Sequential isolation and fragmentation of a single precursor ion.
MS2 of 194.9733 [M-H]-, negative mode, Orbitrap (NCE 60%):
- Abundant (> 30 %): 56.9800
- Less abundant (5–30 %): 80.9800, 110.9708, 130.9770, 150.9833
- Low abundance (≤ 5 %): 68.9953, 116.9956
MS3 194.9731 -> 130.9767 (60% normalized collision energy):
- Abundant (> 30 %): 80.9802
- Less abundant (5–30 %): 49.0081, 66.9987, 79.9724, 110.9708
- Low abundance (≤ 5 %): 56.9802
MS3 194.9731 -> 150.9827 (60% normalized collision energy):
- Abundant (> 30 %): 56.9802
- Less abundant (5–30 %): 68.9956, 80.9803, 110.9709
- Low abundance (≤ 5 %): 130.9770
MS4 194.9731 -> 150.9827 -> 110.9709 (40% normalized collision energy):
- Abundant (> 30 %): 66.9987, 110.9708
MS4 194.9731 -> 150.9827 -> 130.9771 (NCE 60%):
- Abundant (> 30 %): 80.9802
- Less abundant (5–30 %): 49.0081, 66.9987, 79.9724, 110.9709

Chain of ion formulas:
C6H2F3O2S- -(CHFO2)-> C5HF2S-
C6H2F3O2S- -(CO2)-> C5H2F3S- -(F2H2)-> C5FS-
C6H2F3O2S- -(CO2)-> C5H2F3S- -(FH)-> C5HF2S-
Formula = C6H3F3O2S
Smiles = O=C(O)c1ccc(C(F)(F)F)s1
Name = 5-(trifluoromethyl)thiophene-2-carboxylic acid
